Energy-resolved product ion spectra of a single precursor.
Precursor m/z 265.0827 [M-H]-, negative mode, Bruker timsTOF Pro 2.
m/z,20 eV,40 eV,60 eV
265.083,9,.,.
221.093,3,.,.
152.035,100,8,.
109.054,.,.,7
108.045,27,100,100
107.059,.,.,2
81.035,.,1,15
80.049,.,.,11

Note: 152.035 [C7H6NO3-] is the top peak at low CE, replaced by 108.045 [C6H6NO-] once the energy is high.
Which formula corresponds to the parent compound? C12H14N2O5. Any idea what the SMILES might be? O=C(O)C1COCCN1C(=O)c1coc(C2CC2)n1. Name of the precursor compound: 4-(2-cyclopropyl-1,3-oxazole-4-carbonyl)morpholine-3-carboxylic acid.
